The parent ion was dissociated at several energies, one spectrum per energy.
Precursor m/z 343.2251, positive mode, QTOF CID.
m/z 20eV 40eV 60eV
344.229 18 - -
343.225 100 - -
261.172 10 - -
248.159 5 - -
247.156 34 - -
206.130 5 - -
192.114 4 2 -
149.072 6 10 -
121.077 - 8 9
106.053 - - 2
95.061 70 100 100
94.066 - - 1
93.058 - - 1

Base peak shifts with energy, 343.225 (C18H27N6O+) first, then 95.061 (C5H7N2+) at the top of the ramp.
Question: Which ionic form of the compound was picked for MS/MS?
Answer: [M+H]+
Question: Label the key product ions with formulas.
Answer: 247.156 C13H19N4O+, 95.061 C5H7N2+
Question: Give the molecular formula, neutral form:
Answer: C18H26N6O
Question: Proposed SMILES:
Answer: N(C)(C)c1ccc(C(=O)N2CCCN(Cc3cnn(C)c3)CC2)nc1
Question: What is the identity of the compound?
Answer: N,N-dimethyl-6-{4-[(1-methyl-1H-pyrazol-4-yl)methyl]-1,4-diazepane-1-carbonyl}pyridin-3-amine
